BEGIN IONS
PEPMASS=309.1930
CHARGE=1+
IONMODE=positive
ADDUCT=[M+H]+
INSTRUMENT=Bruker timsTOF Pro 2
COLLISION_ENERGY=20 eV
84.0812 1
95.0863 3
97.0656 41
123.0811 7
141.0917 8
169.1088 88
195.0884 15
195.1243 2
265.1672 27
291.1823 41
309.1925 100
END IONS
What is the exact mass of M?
308.1848
Determine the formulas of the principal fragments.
291.1823 C15H23N4O2+, 265.1672 C13H21N4O2+, 195.0884 C8H11N4O2+, 169.1088 C7H13N4O+, 97.0656 C6H9O+
Neutral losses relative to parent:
H2O (water) to 291.1823
Which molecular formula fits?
C15H24N4O3
Any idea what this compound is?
4-[1-(2,4,5-trimethyloxolane-3-carbonyl)piperidin-4-yl]-4,5-dihydro-1H-1,2,4-triazol-5-one
Deduced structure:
CC1OC(C)C(C(=O)N2CCC(n3cn[nH]c3=O)CC2)C1C
